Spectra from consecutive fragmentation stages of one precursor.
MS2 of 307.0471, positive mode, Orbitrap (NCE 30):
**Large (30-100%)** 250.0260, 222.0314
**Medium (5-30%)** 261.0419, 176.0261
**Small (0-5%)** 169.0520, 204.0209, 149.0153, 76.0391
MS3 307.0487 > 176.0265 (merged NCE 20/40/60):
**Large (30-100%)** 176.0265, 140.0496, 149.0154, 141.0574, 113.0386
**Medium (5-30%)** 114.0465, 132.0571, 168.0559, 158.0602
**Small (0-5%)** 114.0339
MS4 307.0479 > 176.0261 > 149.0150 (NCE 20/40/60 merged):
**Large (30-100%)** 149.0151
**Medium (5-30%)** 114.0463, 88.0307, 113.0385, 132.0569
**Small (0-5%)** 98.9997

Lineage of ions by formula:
C14H12ClN2O4+ -(C4H5NO4)-> C10H7ClN+ -(CHN)-> C9H6Cl+
adduct	[M+H]+
formula	C14H11ClN2O4
name	Vadadustat
smiles	c1(O)cc(-c2cccc(Cl)c2)cnc1C(=O)NCC(=O)O
